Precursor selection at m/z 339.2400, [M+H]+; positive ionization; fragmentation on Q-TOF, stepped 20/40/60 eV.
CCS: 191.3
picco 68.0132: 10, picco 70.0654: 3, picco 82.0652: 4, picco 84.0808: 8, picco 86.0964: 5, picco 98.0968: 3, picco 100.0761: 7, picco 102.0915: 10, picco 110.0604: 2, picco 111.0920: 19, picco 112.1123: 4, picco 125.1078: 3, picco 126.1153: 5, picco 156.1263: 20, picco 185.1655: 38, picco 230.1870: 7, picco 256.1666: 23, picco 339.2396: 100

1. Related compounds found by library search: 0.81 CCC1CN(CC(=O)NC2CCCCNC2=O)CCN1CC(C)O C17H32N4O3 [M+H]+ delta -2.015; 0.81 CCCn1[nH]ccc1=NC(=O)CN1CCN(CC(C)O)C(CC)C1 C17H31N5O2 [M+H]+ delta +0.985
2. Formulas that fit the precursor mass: C15H35N2O4P (-2.1 ppm), C17H30N4O3 (+2.8 ppm), C10H27FN10O2 (+7.3 ppm), C12H28F2N8O (-8.0 ppm); 18 CHNOPSFCl formulas within 10 ppm
3. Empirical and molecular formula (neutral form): C17H30N4O3
4. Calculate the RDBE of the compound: 5
5. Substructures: amide; alcohol; tertiary amine; piperazine
6. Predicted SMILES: C(=O)(CN1CCN(CC(C)O)C(CC)C1)Nc1cc(C(C)C)no1
